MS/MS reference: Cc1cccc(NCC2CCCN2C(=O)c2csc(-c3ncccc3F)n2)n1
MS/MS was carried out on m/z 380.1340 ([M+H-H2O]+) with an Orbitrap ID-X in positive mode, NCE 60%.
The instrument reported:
92.0490  61%
110.0595  100%
189.0486  65%
